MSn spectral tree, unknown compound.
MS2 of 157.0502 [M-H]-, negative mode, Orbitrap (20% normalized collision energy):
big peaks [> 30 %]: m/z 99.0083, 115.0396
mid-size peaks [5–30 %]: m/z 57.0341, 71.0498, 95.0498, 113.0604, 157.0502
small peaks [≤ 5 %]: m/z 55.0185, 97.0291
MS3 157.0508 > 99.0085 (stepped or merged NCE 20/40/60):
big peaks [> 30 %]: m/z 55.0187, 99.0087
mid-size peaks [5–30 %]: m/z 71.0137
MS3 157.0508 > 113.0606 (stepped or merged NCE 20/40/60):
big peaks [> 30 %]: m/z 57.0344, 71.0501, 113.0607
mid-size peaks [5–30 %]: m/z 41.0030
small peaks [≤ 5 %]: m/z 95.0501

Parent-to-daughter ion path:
C7H9O4- -(C3H6O)-> C4H3O3-
C7H9O4- -(CO2)-> C6H9O2-
Composition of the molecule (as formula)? C7H10O4
Compound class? Medium-chain keto acids and derivatives
Exam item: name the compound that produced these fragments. 4,6-DIOXOHEPTANOIC ACID
Report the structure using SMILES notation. CC(=O)CC(=O)CCC(=O)O
